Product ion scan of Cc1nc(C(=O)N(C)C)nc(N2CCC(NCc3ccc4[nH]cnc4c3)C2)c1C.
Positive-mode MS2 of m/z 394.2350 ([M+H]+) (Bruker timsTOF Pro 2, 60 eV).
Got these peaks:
77.039 [0.022][C6H5+] 104.050 [0.063] 121.077 [0.030] 122.072 [0.028][C6H8N3+] 131.061 [1.000][C8H7N2+] 136.087 [0.026][C7H10N3+] 146.073 [0.038][C8H8N3+] 157.076 [0.029][C10H9N2+] 163.099 [0.638][C8H11N4+] 174.103 [0.073][C10H12N3+] 191.130 [0.155][C10H15N4+] 219.125 [0.053][C11H15N4O+] 247.156 [0.031][C13H19N4O+] 264.183 [0.074][C13H22N5O+]
Ion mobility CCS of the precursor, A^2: 189.2
